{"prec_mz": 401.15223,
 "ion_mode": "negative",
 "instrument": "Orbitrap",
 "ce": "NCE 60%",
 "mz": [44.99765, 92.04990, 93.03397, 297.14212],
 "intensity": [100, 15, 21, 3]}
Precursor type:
[M+HCOO]-
Empirical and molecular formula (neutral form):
C20H21FN2O3
Which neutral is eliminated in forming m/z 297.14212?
C3H4O4
SMILES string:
C(Oc1ccccc1)C(=O)NCC1CC(=O)N(Cc2ccc(F)cc2)C1
